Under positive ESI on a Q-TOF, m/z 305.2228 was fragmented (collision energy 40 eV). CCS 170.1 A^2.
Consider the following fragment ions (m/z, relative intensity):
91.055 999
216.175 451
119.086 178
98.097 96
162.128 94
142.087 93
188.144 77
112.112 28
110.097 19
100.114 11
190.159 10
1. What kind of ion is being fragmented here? [M+H]+
2. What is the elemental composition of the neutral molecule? C18H28N2O2
3. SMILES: CC(CN1CCCC(N(C)CC(=O)O)CC1)c1ccccc1
